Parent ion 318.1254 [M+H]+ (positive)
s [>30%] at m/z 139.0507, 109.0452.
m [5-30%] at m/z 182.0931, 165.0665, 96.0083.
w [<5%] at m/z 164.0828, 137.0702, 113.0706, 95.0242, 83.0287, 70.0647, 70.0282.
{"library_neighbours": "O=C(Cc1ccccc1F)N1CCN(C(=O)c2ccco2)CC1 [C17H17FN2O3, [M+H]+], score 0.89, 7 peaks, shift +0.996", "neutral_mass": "317.1176", "candidate_formulas": "C16H16FN3O3 (+1.7 ppm), C13H23ClF3NS (-3.3 ppm), C11H25ClNO5P (+7.1 ppm); 50 CHNOPSFCl formulas within 10 ppm", "formula": "C16H16FN3O3", "fragments": "139.0507 C6H7N2O2+, 109.0452 C7H6F+, 96.0083 C4H2NO2+", "smiles": "O=C(Cc1ccccc1F)N1CCN(C(=O)c2ccon2)CC1", "instrument": "Bruker timsTOF Pro 2", "collision_energy": "40 eV", "ccs": "172.3"}
